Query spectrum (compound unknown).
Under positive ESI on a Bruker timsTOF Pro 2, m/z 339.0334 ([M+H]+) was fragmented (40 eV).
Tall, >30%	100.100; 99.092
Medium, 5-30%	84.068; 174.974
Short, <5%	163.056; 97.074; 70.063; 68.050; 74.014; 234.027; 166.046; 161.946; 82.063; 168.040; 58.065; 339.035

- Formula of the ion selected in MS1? C12H17Cl2N2O3S+
- What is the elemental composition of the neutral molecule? C12H16Cl2N2O3S
- Anyone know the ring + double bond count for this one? 5
- Which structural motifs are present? methoxy; tertiary amine; sulfonamide; benzene ring; piperazine; aryl chloride
- Please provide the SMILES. COc1cc(Cl)c(S(=O)(=O)N2CCN(C)CC2)cc1Cl
